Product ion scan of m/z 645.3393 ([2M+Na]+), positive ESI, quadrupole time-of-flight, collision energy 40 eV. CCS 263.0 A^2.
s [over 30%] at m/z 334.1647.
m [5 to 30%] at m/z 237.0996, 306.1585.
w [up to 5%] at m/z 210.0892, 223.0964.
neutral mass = 311.1746
formula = C17H21N5O
fragments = 334.1647 C17H21N5NaO+
smiles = O=C(NC1(c2nnn(CC3CC3)n2)CCCC1)c1ccccc1
